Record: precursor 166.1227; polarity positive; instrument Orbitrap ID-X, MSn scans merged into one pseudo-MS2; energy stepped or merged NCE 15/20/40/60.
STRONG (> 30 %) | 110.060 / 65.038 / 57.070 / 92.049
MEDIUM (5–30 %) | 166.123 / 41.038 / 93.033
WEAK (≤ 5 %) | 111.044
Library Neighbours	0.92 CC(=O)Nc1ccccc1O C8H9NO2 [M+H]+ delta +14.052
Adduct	[M+H]+
Candidate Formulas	C10H15NO (+0.4 ppm)
Formula	C10H15NO
Fragments	110.060 C6H8NO+; 93.033 C6H5O+; 92.049 C6H6N+; 65.038 C5H5+; 57.070 C4H9+; 41.038 C3H5+
Smiles	CC(C)COc1ccccc1N
Name	2-(2-methylpropoxy)aniline
